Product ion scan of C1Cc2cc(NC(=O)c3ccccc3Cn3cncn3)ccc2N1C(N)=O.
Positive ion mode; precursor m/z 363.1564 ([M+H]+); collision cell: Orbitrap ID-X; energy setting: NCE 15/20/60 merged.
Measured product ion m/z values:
High (>30%):
173.071, 186.066, 251.118, 294.124, 320.151
Mid (5-30%):
91.054, 106.065, 133.076, 159.055, 171.056, 249.103, 363.156
